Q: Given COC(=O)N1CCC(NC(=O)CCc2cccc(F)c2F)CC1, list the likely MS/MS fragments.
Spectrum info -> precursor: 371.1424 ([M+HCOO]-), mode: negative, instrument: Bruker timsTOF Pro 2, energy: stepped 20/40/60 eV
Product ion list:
strong (>30%): 325.1370 [C16H19F2N2O3-] 305.1308 [C16H18FN2O3-] 304.1558 128.0713 [C6H10NO2-]
medium (5-30%): 113.0201
weak (<5%): 164.0502 162.0370 121.0446 [C8H6F-] 106.0421 [C7H6O-]
